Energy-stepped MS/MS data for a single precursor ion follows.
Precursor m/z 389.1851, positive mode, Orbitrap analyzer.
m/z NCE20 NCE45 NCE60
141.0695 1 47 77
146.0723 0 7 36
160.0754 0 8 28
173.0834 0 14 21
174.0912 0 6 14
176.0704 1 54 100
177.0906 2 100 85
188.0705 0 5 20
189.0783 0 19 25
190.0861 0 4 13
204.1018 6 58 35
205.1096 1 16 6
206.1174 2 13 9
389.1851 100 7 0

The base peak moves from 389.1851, C24H25N2O3+, at the lowest energy to 176.0704, C10H10NO2+, at the highest.
Question: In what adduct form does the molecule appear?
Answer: [M+H]+
Question: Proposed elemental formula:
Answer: C24H24N2O3
Question: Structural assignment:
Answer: COc1cc2c(cc1OC)C(=NNC(=O)Cc1cccc3ccccc13)CCC2
